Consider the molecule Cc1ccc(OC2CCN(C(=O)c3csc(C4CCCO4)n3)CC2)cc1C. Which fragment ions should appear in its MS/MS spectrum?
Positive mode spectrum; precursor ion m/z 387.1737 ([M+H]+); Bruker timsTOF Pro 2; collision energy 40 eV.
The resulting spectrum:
#m/e,height
182.028,1.00
200.039,0.09
211.054,0.07
265.101,0.05
71.050,0.02
